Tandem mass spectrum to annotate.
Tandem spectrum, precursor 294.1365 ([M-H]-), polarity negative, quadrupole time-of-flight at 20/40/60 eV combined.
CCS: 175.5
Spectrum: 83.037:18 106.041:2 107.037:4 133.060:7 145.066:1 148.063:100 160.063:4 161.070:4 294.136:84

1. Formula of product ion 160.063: C7H6N5-
2. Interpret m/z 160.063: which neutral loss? C9H10O
3. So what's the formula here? C16H17N5O
4. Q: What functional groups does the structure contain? benzene ring, pyrimidine
5. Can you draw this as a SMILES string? Cc1cc(NCC2CCOc3ccccc32)n2ncnc2n1
